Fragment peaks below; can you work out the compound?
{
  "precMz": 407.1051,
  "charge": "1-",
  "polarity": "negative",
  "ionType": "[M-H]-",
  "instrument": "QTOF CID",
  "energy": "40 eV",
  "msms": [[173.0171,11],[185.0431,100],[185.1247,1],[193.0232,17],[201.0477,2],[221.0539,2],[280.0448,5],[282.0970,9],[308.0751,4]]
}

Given [M-H]-, one obtains M = 407.1051 + 1.0073 = 408.1124 Da.
Mass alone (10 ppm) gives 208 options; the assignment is C20H19F3N2O2S, error +1.1 ppm, RDBE 11.
Given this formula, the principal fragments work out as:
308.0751 C18H14NO2S-, loss of C2H4F3N
280.0448 C16H10NO2S-, loss of C4H8F3N
193.0232 C6H4F3N2O2-, loss of C14H14S
185.0431 C12H9S-, loss of C8H9F3N2O2
173.0171 C6H3F2N2O2-, loss of C14H15FS
Likely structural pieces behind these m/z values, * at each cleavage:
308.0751 *C(=O)C1CCCN1C(=O)c1cc2c(s1)-c1ccccc1CC2
185.0431 *c1cc2c(s1)-c1ccccc1CC2
Best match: O=C(NCC(F)(F)F)C1CCCN1C(=O)c1cc2c(s1)-c1ccccc1CC2 [C20H19F3N2O2S]
